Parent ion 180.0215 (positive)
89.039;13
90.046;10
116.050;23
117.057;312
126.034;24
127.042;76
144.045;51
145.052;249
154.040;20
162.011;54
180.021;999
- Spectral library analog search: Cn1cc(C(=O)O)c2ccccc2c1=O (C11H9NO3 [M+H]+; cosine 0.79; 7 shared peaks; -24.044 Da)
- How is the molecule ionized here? [M+H]+
- Monoisotopic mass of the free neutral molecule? 179.0138
- Neutral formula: C9H6ClNO
- Class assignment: Haloquinolines
- Moieties: phenol, benzene ring, pyridine, aryl chloride
- Proposed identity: 5-CHLORO-8-HYDROXYQUINOLINE
- Predicted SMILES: c1ccnc2c(O)ccc(Cl)c12
- Which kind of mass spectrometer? Orbitrap ID-X
- Collision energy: stepped or merged NCE 20/60
